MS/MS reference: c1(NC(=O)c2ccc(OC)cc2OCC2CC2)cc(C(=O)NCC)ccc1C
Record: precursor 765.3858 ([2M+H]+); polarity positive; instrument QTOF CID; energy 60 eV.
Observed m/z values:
Intense (above 30% of base peak): 329.1505 [C18H21N2O4+] 284.0925 [C16H14NO4+] 179.1186 [C10H15N2O+] 151.0396 [C8H7O3+]
Moderate (5-30%): 233.1650 134.0608 [C8H8NO+]
Faint (below 5%): 258.1127 [C15H16NO3+] 205.0975 [C11H13N2O2+] 205.0862 [C12H13O3+] 163.0392 [C9H7O3+] 108.0807 [C7H10N+]
Ion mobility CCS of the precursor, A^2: 270.1
